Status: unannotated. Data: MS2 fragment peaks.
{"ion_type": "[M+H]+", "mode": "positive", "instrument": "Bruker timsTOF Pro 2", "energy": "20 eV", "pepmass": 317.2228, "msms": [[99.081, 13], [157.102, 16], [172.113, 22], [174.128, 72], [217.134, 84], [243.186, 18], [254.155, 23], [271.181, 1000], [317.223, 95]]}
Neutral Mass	316.2151
Fragments	271.181 C17H23N2O+; 217.134 C13H17N2O+; 174.128 C12H16N+
Formula	C19H28N2O2
Groups	amide; primary amine; benzene ring; piperidine
Smiles	CCOC(C(=O)N1CCC(CN)(c2ccccc2)CC1)C1CC1
Name	1-[4-(aminomethyl)-4-phenylpiperidin-1-yl]-2-cyclopropyl-2-ethoxyethan-1-one
